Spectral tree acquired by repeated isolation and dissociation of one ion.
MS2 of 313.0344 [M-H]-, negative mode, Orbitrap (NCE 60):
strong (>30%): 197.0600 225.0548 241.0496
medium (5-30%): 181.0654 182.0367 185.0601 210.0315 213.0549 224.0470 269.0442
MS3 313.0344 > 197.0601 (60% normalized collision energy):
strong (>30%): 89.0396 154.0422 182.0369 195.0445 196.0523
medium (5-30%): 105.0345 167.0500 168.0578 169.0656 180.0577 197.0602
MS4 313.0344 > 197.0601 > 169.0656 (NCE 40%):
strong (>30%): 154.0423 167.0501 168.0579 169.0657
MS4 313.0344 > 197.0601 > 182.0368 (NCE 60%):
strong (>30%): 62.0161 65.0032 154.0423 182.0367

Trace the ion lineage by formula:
C16H9O7- -(C3O5)-> C13H9O2- -(CO)-> C12H9O-
C16H9O7- -(C3O5)-> C13H9O2- -(CH3)-> C12H6O2-
1. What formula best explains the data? C16H10O7
2. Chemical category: Anthracenecarboxylic acids and derivatives
3. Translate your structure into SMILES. c1c(O)cc(O)c2c1C(=O)c1cc(C)c(C(=O)O)c(O)c1C2=O
4. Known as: Endocrocin
